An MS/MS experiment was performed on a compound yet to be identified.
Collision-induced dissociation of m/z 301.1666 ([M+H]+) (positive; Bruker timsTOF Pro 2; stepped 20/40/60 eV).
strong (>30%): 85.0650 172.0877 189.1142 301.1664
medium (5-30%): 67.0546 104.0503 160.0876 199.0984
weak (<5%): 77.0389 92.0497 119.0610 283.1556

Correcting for [M+H]+, the parent compound comes out at 301.1666 - 1.0073 = 300.1593 Da.
With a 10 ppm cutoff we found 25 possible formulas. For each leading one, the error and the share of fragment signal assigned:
C16H20N4O2 +2.3 ppm, 100%
C14H25N2O3P -3.2 ppm, 100%
C9H17FN10O +7.5 ppm, 100%
Rather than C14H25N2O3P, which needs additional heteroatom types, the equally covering C16H20N4O2 is selected (+2.3 ppm, RDBE 9).
Given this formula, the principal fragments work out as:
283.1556 C16H19N4O+, loss of water (H2O)
199.0984 C11H11N4+, loss of C5H10O2
189.1142 C10H13N4+, loss of C6H8O2
172.0877 C10H10N3+, loss of C6H11NO2
160.0876 C9H10N3+, loss of C7H11NO2
85.0650 C5H9O+, loss of C11H12N4O
67.0546 C5H7+, loss of C11H14N4O2
Matched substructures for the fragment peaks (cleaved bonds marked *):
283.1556 *C(C)CCC(*)C(=O)NCCc1nc(-c2ccccc2)n[nH]1
189.1142 *NCCc1nc(-c2ccccc2)n[nH]1
172.0877 *CCc1nc(-c2ccccc2)n[nH]1
160.0876 *Cc1nc(-c2ccccc2)n[nH]1
Formula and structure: C16H20N4O2; CC1CCC(C(=O)NCCc2nc(-c3ccccc3)n[nH]2)O1
